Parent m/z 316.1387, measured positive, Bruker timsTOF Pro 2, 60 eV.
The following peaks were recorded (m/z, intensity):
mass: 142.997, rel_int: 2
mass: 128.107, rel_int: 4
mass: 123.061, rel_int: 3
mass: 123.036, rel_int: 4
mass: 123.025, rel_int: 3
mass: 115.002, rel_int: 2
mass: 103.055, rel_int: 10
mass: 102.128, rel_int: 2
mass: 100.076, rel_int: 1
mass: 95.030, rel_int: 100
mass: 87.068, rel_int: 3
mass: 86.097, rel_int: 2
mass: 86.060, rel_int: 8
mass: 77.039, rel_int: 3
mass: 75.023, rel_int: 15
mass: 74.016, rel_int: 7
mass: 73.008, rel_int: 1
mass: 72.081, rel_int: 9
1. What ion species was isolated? [M+H]+
2. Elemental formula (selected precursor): C15H23FNO3S+
3. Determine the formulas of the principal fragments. 95.030 C6H4F+, 86.060 C4H8NO+, 75.023 C6H3+, 74.016 C6H2+, 72.081 C4H10N+
4. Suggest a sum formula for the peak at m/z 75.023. C6H3+
5. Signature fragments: 77.039 = phenyl
6. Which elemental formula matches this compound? C15H22FNO3S
7. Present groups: amide, benzene ring, aryl fluoride
8. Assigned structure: c1cc(F)ccc1S(=O)(=O)C(C)C(=O)N(CCC)CCC
